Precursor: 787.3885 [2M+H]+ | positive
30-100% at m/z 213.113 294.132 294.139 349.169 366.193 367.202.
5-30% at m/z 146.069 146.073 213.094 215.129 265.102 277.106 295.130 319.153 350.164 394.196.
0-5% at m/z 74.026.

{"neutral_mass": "393.1913", "formula": "C20H23N7O2", "smiles": "CC1(Cn2cc(C(=O)N3CCCC3c3nc(-c4ccccc4)n[nH]3)nn2)COC1", "instrument": "Bruker timsTOF Pro 2", "collision_energy": "60 eV", "ccs": "267.1"}
